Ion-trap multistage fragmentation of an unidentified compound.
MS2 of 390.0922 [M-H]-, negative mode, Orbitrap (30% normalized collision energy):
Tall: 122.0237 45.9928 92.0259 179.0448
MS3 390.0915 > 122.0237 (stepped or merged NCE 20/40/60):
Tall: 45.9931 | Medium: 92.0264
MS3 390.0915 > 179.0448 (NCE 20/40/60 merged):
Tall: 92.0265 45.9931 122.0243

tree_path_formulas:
C21H16N3O3S- -(C13H9NS)-> C8H7N2O3-
1. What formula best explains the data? C21H17N3O3S
2. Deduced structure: CN(C(=O)c1ccccc1[N+](=O)[O-])C(c1cccs1)c1c[nH]c2ccccc12
